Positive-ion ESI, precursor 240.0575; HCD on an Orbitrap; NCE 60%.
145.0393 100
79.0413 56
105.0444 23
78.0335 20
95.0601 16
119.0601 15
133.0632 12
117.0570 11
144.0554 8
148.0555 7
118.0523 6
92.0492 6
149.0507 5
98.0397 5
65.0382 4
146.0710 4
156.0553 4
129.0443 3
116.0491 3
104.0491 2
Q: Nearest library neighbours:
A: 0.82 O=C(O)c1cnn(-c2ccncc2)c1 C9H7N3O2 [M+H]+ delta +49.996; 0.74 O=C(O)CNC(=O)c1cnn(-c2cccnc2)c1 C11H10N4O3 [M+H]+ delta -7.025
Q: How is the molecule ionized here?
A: [M+H]+
Q: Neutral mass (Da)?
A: 239.0506
Q: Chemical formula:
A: C10H7F2N3O2
Q: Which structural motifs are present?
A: carboxylic acid, pyridine, pyrazole
Q: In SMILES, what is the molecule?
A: c1cc(-n2ncc(C(=O)O)c2C(F)F)ccn1
